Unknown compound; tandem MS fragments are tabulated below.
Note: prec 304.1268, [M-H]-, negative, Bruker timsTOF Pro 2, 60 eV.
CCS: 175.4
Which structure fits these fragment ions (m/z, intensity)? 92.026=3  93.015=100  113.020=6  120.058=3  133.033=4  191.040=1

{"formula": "C16H17F2N3O", "rdbe": "9", "smiles": "N(C(=O)c1cnn(CC)c1)C(c1cc(F)ccc1F)C1CC1"}
